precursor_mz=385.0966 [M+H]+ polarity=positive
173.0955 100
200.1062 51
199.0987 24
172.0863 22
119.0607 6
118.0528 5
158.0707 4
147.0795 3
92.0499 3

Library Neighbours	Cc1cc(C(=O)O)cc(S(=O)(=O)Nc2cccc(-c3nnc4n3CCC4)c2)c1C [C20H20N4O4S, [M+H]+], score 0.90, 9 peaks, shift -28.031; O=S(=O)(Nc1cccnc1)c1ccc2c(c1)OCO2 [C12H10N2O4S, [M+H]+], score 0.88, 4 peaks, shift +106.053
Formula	C18H16N4O4S
Fragments	199.0987 C11H11N4+; 172.0863 C10H10N3+; 158.0707 C9H8N3+; 92.0499 C6H6N+
Rdbe	13
Smiles	c1(C(=O)O)cccc(S(=O)(=O)Nc2cccc(-c3nnc4n3CCC4)c2)c1
Instrument	Bruker timsTOF Pro 2
Collision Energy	60 eV
Ccs	184.3
